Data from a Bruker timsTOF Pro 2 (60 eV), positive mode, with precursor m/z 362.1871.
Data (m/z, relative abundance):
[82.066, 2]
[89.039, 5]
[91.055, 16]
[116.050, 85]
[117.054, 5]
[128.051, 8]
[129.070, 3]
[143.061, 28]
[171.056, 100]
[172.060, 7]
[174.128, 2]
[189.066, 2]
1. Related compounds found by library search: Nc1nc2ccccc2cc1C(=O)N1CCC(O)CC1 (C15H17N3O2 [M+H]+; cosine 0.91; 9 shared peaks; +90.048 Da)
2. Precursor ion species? [M+H]+
3. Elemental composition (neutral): C22H23N3O2
4. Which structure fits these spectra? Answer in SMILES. O=C(c1c[nH]c(-c2ccccc2)n1)N1CCCC(CO)(c2ccccc2)C1
